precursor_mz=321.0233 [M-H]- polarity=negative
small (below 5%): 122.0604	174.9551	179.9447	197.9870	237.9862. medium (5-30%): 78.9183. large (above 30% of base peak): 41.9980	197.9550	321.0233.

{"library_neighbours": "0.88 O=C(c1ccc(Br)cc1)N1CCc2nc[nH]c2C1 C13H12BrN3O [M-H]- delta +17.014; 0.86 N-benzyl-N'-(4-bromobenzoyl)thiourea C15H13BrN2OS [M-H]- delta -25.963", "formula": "C14H15BrN2O2", "fragments": "197.9550 C7H5BrNO-, 78.9183 Br-, 41.9980 CNO-", "smiles": "O=C(NC1CC(=O)N(C2CC2)C1)c1ccc(Br)cc1", "instrument": "Orbitrap ID-X", "collision_energy": "30% (normalized)"}
